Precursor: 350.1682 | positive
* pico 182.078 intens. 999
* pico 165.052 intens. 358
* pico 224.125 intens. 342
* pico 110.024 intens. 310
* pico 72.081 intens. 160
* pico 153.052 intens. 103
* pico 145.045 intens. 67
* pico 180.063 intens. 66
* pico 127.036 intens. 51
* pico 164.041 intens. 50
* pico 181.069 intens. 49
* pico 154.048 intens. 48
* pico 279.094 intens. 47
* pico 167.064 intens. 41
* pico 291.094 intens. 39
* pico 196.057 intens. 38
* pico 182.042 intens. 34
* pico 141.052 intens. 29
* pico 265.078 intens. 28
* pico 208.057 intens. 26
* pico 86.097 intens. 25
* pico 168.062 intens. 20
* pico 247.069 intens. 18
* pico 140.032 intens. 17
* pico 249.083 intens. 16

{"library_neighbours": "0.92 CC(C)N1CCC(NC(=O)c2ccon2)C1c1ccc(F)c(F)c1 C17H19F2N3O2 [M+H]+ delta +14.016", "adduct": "[M+H]+", "formula": "C18H21F2N3O2", "fragments": "224.125 C13H16F2N+, 182.078 C10H10F2N+, 165.052 C10H7F2+", "groups": "amide; tertiary amine; benzene ring; pyrrolidine; aryl fluoride", "smiles": "Cc1cc(C(=O)NC2CCN(C(C)C)C2c2ccc(F)c(F)c2)no1", "instrument": "Bruker timsTOF Pro 2", "collision_energy": "40 eV", "ccs": "184.0"}
